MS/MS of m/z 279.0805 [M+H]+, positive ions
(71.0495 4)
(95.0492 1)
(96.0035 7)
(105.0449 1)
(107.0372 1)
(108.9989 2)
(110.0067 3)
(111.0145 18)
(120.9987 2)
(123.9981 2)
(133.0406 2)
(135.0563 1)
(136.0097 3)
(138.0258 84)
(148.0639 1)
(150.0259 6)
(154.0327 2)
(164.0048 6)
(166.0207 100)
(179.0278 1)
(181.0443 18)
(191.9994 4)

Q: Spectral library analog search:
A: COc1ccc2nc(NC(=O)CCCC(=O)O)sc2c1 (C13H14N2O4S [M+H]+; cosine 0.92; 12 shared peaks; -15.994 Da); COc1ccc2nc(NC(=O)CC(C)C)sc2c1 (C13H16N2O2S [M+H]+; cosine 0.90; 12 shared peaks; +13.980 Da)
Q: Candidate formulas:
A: C21H10O (+0.2 ppm), C8H17F2O6P (+0.5 ppm), C13H14N2O3S (+2.6 ppm); 42 CHNOPSFCl formulas within 10 ppm
Q: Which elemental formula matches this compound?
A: C13H14N2O3S
Q: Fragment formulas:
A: 181.0443 C8H9N2OS+; 166.0207 C7H6N2OS+; 138.0258 C6H6N2S+
Q: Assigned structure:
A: COc1ccc2nc(NC(=O)C3CCCO3)sc2c1
Q: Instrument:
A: Bruker timsTOF Pro 2
Q: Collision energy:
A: 60 eV
Q: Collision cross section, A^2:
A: 161.9
